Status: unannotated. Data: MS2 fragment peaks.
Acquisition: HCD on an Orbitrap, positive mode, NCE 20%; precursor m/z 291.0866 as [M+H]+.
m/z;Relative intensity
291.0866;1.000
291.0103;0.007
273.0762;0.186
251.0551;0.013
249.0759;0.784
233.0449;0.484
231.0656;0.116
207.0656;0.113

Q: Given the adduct [M+H]+, what is the neutral mass? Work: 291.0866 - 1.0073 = 290.0793 Da.
Formula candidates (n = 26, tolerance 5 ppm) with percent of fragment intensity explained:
C7H16ClFN4O5 0.0 ppm, 93%
C15H14O6 +1.0 ppm, 100%
C13H16F2O3S +1.7 ppm, 100%
C10H15ClN4O4 +3.9 ppm, 89%
C9H15N4O5P +4.5 ppm, 88%
Result: C15H14O6 (+1.0 ppm, RDBE 9). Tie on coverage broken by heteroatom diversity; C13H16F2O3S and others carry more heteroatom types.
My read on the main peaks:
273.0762 C15H13O5+, loss of water (H2O)
249.0759 C13H13O5+, loss of C2H2O
233.0449 C12H9O5+, loss of C3H6O
231.0656 C13H11O4+, loss of C2H4O2
207.0656 C11H11O4+, loss of C4H4O2
Product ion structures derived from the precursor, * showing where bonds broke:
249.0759 *c1c(OC(*)(C)O)cc2cc(O)cc(OC)c2c1O
233.0449 *Oc1cc2cc(O)cc(OC)c2c(O)c1C(*)=O
231.0656 *CC(=O)c1c(*)cc2cc(O)cc(OC)c2c1O
207.0656 *Oc1cc2cc(O)cc(OC)c2c(O)c1*
NP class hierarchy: Polyketides > Naphthalenes
Record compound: O8-Demethylfonsecin B [C15H14O6] COc1cc(O)cc2cc3c(c(O)c12)C(=O)CC(C)(O)O3
